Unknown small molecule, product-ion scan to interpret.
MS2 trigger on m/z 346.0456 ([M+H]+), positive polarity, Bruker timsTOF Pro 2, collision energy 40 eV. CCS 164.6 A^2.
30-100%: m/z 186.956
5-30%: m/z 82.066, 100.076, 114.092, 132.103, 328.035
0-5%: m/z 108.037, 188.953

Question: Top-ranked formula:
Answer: C14H17BrFNO3
Question: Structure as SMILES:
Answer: COC1CC(CO)N(C(=O)Cc2cc(F)ccc2Br)C1
